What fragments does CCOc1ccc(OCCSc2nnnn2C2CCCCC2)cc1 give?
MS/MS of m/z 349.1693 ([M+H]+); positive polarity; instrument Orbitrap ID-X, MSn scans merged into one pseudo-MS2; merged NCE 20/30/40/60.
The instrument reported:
Large (>30%): 129.023 [C3H5N4S+], 267.091 [C11H15N4O2S+]. Medium (5-30%): 44.979 [CHS+], 349.169 [C17H25N4O2S+], 72.985, 61.010 [C2H5S+], 137.060 [C8H9O2+], 55.054 [C4H7+], 211.101 [C9H15N4S+]. Small (<5%): 58.995 [C2H3S+], 165.091 [C10H13O2+], 72.003.
